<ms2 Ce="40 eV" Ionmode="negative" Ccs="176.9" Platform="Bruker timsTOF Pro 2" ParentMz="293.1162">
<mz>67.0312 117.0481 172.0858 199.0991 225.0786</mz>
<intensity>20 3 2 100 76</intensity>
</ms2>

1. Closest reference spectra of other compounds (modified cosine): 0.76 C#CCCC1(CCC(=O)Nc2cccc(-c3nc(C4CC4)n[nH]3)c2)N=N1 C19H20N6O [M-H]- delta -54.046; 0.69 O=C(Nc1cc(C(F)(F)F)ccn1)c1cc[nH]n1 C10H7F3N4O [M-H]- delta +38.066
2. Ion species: [M-H]-
3. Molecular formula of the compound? C15H14N6O
4. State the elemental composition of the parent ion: C15H13N6O-
5. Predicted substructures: amide, benzene ring, pyrazole
6. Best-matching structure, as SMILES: O=C(Nc1cccc(-c2nc(C3CC3)n[nH]2)c1)c1cn[nH]c1
